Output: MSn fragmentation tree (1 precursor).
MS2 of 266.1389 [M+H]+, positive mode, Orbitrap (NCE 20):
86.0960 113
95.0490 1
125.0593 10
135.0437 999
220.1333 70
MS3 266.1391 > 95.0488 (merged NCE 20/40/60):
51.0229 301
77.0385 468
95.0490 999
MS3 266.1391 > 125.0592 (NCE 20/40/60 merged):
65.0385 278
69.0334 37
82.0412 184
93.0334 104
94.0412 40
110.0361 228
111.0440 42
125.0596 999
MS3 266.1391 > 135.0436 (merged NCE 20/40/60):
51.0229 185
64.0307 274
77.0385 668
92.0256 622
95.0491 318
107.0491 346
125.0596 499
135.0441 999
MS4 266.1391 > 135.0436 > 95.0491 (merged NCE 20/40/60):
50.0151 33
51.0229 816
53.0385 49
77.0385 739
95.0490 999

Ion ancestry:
C14H20NO4+ -(C8H13NO3)-> C6H7O+
C14H20NO4+ -(C7H11NO2)-> C7H9O2+
C14H20NO4+ -(C6H13NO2)-> C8H7O2+ -(C2O)-> C6H7O+
Which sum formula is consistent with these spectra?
C14H19NO4
2D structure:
COc1cccc(C(=O)NC(CC(C)C)C(=O)O)c1
Compound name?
N-(3-methoxybenzoyl)leucine
